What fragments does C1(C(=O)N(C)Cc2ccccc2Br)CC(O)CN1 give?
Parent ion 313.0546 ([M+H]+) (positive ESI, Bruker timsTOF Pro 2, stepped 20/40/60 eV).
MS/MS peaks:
68.0498;7(C4H6N+) 86.0605;85(C4H8NO+) 90.0468;8(C7H6+) 168.9654;90(C7H6Br+) 200.0072;100(C8H11BrN+) 313.0549;39(C13H18BrN2O2+)
